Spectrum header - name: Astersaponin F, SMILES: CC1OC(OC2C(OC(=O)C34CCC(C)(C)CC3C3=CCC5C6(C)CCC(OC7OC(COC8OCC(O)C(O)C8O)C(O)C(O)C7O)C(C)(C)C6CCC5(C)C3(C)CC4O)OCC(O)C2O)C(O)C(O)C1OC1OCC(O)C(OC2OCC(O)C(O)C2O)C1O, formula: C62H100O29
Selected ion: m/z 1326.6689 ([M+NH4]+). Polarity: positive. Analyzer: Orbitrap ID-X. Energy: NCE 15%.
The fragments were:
111.044:280
225.076:293
243.086:351
259.082:257 "C11H15O7+"
265.091:277 "C10H17O8+"
279.108:999 "C11H19O8+"
295.103:270 "C11H19O9+"
375.129:267 "C16H23O10+"
411.150:366 "C16H27O12+"
437.340:320
455.351:543
